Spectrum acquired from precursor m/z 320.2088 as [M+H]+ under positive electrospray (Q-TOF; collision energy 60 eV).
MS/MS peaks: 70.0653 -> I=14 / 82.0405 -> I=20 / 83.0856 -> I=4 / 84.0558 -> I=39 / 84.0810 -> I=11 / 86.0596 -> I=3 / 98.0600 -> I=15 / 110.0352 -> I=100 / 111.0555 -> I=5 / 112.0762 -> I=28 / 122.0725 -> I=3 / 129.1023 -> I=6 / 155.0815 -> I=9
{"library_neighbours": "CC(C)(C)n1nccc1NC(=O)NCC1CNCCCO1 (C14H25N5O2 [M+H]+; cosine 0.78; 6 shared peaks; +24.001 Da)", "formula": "C16H25N5O2", "fragments": "112.0762 C6H10NO+; 110.0352 C4H4N3O+; 98.0600 C5H8NO+; 84.0558 C3H6N3+; 82.0405 C3H4N3+", "groups": "lactam, urea, pyrazole", "smiles": "CN1CC(NC(=O)Nc2ccnn2C2CCCCC2)CCC1=O"}
